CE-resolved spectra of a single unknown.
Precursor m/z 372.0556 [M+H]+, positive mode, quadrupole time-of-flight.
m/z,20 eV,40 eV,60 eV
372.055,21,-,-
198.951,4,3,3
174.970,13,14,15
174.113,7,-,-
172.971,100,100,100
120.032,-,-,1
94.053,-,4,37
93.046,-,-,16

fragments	172.971 C5H6BrN2+; 94.053 C5H6N2+; 93.046 C5H5N2+
formula	C14H18BrN3O4
smiles	COC(=O)CC1(NC(=O)Nc2ccncc2Br)CCOCC1
